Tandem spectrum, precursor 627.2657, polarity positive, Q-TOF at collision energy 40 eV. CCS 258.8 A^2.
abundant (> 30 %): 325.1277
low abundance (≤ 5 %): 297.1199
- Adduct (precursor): [2M+Na]+
- Exact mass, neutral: 302.1379
- Formula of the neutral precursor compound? C15H18N4O3
- Assign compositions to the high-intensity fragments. 325.1277 C15H18N4NaO3+
